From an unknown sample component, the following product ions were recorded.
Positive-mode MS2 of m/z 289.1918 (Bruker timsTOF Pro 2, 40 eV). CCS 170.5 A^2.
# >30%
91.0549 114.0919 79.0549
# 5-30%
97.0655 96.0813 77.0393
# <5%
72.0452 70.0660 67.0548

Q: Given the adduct [M+H]+, what is the neutral mass? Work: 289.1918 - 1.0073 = 288.1845 Da.
Candidates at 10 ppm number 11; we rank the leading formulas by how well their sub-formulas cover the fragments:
C14H25FN2O3 -1.4 ppm, 100%
C17H24N2O2 +2.6 ppm, 100%
C10H21FN8O +7.9 ppm, 100%
C10H24N8S +0.2 ppm, 87%
C12H22F2N6 -10.0 ppm, 87%
Equal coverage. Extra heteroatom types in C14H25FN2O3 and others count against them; C17H24N2O2 stands (+2.6 ppm, RDBE 7).
Breaking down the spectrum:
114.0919 C6H12NO+, loss of C11H13NO
97.0655 C6H9O+, loss of C11H16N2O
96.0813 C6H10N+, loss of C11H15NO2
91.0549 C7H7+, loss of C10H18N2O2; benzyl/tropylium
79.0549 C6H7+, loss of C11H18N2O2
77.0393 C6H5+, loss of C11H20N2O2; phenyl
72.0452 C3H6NO+, loss of C14H19NO
Proposed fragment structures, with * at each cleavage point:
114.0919 *NC1CC2CCC1O2
97.0655 *C1CC2CCC1O2
91.0549 *C(*)c1ccccc1
79.0549 *c1ccccc1
Verdict: 3-{7-oxabicyclo[2.2.1]heptan-2-yl}-1-(1-phenylbutyl)urea, formula C17H24N2O2, SMILES CCCC(NC(=O)NC1CC2CCC1O2)c1ccccc1.
